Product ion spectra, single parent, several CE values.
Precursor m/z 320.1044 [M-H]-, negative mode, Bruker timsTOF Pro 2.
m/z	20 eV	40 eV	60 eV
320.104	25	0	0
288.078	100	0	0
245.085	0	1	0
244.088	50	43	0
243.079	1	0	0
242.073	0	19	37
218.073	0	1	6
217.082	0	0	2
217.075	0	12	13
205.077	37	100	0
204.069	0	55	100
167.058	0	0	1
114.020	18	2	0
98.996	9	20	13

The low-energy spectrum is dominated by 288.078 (C17H10N3O2-), the high-energy spectrum by 204.069 (C14H8N2-).
1. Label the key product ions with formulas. 288.078 C17H10N3O2-; 244.088 C16H10N3-; 242.073 C16H8N3-; 217.075 C15H9N2-; 205.077 C14H9N2-; 204.069 C14H8N2-; 114.020 C4H4NO3-; 98.996 C3HNO3-
2. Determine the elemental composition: C18H15N3O3
3. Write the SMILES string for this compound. c1cnccc1-c1cc(C(=O)NCC(=O)OC)c2ccccc2n1
